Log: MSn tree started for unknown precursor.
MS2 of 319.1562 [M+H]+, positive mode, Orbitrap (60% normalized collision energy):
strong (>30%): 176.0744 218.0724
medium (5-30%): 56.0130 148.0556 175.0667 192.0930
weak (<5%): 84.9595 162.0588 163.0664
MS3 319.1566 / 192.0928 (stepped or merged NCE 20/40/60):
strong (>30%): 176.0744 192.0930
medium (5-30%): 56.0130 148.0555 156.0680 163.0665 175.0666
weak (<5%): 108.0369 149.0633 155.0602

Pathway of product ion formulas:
C16H20FN4O2+, minus C6H9NO2 gives C10H11FN3+
Q: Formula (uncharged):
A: C16H19FN4O2
Q: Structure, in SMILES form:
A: C1(C)(NC(=O)NCc2ccc(-n3ccnc3)c(F)c2)CCOC1
